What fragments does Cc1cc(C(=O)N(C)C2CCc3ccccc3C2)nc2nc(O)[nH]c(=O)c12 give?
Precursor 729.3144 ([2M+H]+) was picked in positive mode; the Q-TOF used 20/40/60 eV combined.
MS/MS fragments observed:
peakList:
  - [82.0663, 6, "C5H8N+"]
  - [131.0802, 12]
  - [131.0861, 49, "C10H11+"]
  - [155.0254, 4]
  - [181.0015, 4]
  - [235.0809, 29, "C10H11N4O3+"]
  - [235.0865, 9]
  - [357.0998, 4]
  - [365.1599, 100, "C20H21N4O3+"]
CCS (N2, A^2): 260.5
